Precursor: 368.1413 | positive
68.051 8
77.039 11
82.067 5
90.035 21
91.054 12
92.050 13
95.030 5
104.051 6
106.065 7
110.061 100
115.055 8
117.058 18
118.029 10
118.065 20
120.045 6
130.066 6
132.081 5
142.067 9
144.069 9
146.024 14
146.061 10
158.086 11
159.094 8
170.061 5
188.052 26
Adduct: [M+H]+
Neutral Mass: 367.1332
Formula: C20H18FN3O3
Precursor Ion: C20H19FN3O3+
Fragments: 146.061 C9H8NO+, 118.065 C8H8N+, 117.058 C8H7N+, 92.050 C6H6N+, 77.039 C6H5+
Name: 3-[2-(3,5-dimethyl-1,2-oxazol-4-yl)acetamido]-N-(3-fluorophenyl)benzamide
Smiles: C(C(=O)Nc1cccc(C(=O)Nc2cccc(F)c2)c1)c1c(C)noc1C
Instrument: Bruker timsTOF Pro 2
Collision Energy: 60 eV
Ccs: 187.0
